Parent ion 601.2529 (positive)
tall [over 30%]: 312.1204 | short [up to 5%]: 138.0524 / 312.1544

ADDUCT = [2M+Na]+
FORMULA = C16H19NO4
FRAGMENTS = 312.1204 C16H19NNaO4+
SMILES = O=C(O)C1CCCN1C(=O)COc1ccc2c(c1)CCC2
NAME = (2R)-1-[2-(2,3-dihydro-1H-inden-5-yloxy)acetyl]pyrrolidine-2-carboxylic acid
INSTRUMENT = Bruker timsTOF Pro 2
COLLISION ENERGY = 20/40/60 eV combined
CCS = 226.2
